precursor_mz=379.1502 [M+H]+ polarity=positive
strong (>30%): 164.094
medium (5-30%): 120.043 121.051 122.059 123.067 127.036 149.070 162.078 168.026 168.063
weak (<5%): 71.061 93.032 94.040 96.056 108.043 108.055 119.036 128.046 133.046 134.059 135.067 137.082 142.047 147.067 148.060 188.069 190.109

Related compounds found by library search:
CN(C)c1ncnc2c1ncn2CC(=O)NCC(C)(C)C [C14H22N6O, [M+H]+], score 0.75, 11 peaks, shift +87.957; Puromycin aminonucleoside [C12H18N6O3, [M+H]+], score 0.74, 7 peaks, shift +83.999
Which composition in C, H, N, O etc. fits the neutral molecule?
C17H17F3N6O
SMILES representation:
O=C(Nc1ccccc1C(F)(F)F)C(C)n1cnc2c(N(C)C)ncnc21
Which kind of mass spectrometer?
Bruker timsTOF Pro 2
Collision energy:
60 eV
CCS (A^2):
183.2
